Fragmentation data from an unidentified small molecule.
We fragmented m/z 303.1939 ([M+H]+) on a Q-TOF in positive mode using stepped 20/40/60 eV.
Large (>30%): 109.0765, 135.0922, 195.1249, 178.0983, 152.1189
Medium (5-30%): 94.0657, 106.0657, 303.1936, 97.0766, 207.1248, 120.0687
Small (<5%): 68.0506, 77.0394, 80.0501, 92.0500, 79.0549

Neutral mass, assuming [M+H]+: 303.1939 - 1.0073 = 302.1866 Da.
We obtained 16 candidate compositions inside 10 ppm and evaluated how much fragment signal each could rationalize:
C12H23FN6O2 -0.1 ppm, 83%
C13H27N4O2P -1.8 ppm, 83%
C15H22N6O +3.7 ppm, 99%
C12H26N6OS -7.5 ppm, 83%
Of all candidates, C15H22N6O explains the product ions best (+3.7 ppm, RDBE 8).
Consistent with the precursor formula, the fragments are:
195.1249 C9H15N4O+, loss of C6H8N2
178.0983 C9H12N3O+, loss of C6H11N3
152.1189 C8H14N3+, loss of C7H9N3O
135.0922 C8H11N2+, loss of C7H12N4O
109.0765 C6H9N2+, loss of C9H14N4O
106.0657 C7H8N+, loss of C8H15N5O
94.0657 C6H8N+, loss of C9H15N5O
Suggested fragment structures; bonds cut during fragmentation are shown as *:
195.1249 *NC(=O)NCc1cccc(N(C)C)n1
178.0983 *C(=O)NCc1cccc(N(C)C)n1
152.1189 *NCc1cccc(N(C)C)n1
135.0922 *Cc1cccc(N(C)C)n1
Note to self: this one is c1ccc(CNC(=O)NCc2c(C)n[nH]c2C)nc1N(C)C, C15H22N6O.
